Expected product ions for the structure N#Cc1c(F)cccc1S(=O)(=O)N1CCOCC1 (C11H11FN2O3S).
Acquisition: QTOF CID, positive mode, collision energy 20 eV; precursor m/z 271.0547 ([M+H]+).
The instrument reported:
HIGH: 86.0608 [C4H8NO+]	87.0689 [C4H9NO+]	227.0289 [C9H8FN2O2S+]	271.0560 [C11H12FN2O3S+]
MID: 162.0738	163.0661
